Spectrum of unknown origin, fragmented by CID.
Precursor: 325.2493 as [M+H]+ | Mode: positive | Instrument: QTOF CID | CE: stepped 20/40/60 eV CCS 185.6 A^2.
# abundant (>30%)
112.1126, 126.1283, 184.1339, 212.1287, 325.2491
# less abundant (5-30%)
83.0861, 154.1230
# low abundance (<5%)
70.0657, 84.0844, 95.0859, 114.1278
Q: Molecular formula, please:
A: C18H32N2O3
Q: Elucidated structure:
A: CC1CC(C)CN(C(=O)COCC(=O)N2CC(C)CC(C)C2)C1
